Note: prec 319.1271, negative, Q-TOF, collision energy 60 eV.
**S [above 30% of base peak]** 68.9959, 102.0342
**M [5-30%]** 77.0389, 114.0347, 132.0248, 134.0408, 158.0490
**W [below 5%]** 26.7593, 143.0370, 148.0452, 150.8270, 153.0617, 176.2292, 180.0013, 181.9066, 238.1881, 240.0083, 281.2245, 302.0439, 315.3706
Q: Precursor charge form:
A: [M+HCOO]-
Q: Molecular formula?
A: C13H17F3N2O
Q: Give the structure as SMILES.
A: CCC(C)NC(=O)NC(c1ccccc1)C(F)(F)F
